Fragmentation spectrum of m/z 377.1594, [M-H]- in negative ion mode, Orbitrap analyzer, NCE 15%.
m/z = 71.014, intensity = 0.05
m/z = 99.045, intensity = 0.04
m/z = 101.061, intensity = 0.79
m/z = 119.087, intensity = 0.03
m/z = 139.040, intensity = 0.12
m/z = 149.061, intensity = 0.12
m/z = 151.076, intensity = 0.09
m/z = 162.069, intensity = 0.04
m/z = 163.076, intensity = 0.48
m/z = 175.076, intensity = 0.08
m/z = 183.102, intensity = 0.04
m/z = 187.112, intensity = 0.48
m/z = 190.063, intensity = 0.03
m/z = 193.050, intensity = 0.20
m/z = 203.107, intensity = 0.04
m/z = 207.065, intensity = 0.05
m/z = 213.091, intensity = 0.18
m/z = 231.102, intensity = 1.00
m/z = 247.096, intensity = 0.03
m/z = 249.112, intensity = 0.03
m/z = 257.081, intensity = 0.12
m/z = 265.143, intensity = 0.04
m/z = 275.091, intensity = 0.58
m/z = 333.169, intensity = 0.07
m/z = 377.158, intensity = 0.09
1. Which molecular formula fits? C20H26O7
2. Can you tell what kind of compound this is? Lipids and lipid-like molecules > Prenol lipids > Terpene lactones
3. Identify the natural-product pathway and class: Terpenoids > Sesquiterpenoids
4. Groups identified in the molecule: ester, lactone, ketone, alcohol
5. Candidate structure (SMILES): O=C(C=CC)C1(O)C(C)C(=O)CC2C(=C)C(=O)OC2C1OC(=O)C(C)CC
6. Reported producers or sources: Ratibida columnifera
